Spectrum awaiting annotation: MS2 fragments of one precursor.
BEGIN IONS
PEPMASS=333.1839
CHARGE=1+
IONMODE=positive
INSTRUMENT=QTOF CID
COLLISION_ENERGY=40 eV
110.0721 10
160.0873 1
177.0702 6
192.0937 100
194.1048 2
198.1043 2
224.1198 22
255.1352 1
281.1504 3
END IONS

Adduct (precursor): [M+H]+. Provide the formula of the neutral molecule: C16H21FN6O. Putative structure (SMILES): c1nc(CC)c(F)c(N2CC(OC)CC2c2nnc3n2CCC3)n1.
